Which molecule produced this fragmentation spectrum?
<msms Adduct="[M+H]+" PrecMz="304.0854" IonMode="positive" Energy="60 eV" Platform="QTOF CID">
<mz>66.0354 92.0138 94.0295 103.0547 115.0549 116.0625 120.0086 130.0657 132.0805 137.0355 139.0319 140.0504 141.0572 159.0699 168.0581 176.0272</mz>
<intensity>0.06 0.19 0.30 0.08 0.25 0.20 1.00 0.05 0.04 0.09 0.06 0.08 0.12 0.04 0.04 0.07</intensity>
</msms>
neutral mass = 303.0775
precursor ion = C15H15ClN3O2+
fragments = 141.0572 C10H7N+; 140.0504 C10H6N+; 120.0086 C6H2NO2+; 116.0625 C9H8+; 115.0549 C9H7+; 103.0547 C8H7+; 94.0295 C5H4NO+; 92.0138 C5H2NO+
formula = C15H14ClN3O2
rdbe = 10
groups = amide, benzene ring, aryl chloride
name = 5-(5-chloro-1,2,3,4-tetrahydroisoquinoline-2-carbonyl)-1H-pyrrole-3-carboxamide
smiles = NC(=O)c1c[nH]c(C(=O)N2CCc3c(Cl)cccc3C2)c1
